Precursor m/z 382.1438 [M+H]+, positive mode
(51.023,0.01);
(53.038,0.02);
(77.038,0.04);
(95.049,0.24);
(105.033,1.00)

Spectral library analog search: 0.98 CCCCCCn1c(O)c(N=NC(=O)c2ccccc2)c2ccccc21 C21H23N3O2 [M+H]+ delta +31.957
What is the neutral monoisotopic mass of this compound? 381.1365
Identify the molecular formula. C25H19NO3
Propose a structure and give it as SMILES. O=C(Oc1c(-c2ccccc2)c(=O)n2c3c(cccc13)CCC2)c1ccccc1
MS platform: Orbitrap ID-X
Collision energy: NCE 60
